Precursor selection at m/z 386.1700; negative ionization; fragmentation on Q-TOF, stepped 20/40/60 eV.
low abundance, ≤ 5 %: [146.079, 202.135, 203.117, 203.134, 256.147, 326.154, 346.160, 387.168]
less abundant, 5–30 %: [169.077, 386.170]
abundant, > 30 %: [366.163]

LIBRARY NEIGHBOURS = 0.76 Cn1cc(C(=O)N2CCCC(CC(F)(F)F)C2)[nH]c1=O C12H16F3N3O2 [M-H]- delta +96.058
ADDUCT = [M-H]-
CANDIDATE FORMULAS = C18H24F3N3O3 (+0.8 ppm), C13H27F2N5O4S (+5.4 ppm), C15H28F3N3O3S (-7.9 ppm), C13H31Cl2N7S (+8.8 ppm); 80 CHNOPSFCl formulas within 10 ppm
FORMULA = C18H24F3N3O3
FRAGMENTS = 366.163 C18H22F2N3O3-, 326.154 C18H20N3O3-, 203.117 C12H15N2O-
RDBE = 7
NAME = N-[1-(furan-2-carbonyl)piperidin-4-yl]-1-(2,2,2-trifluoroethyl)piperidine-3-carboxamide
SMILES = O=C(NC1CCN(C(=O)c2ccco2)CC1)C1CCCN(CC(F)(F)F)C1
